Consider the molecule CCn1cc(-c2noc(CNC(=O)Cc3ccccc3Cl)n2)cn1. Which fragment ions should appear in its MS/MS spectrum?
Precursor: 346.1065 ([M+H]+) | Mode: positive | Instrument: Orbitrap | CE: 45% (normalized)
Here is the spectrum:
73.039 / 0.04; 94.040 / 0.10; 95.060 / 0.05; 109.051 / 0.09; 122.071 / 0.27; 125.015 / 1.00; 137.082 / 0.69; 194.103 / 0.05
